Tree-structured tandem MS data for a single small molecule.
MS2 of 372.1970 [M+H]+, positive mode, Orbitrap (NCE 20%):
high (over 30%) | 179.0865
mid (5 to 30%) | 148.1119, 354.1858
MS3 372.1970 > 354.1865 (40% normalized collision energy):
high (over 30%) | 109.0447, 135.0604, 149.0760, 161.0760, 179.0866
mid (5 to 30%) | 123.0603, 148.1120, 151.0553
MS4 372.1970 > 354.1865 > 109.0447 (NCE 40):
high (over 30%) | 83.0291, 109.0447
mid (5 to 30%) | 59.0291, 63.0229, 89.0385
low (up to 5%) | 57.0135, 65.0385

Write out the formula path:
C22H27FNO3+ -(H2O)-> C22H25FNO2+ -(C15H19NO2)-> C7H6F+
1. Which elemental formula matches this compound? C22H26FNO3
2. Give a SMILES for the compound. Cc1cc(C)cc(C(O)CNC(=O)C2(c3ccc(F)cc3)CCOCC2)c1
